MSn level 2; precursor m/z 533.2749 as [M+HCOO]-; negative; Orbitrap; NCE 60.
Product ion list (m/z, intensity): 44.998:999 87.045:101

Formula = C28H40O7
Fragments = 87.045 C4H7O2-; 44.998 CHO2-
Class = Lipids and lipid-like molecules > Steroids and steroid derivatives > Pregnane steroids
Name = Hydrocortisone buteprate
Smiles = CCCC(=O)OC1(C(=O)COC(=O)CC)CCC2C3CCC4=CC(=O)CCC4(C)C3C(O)CC21C
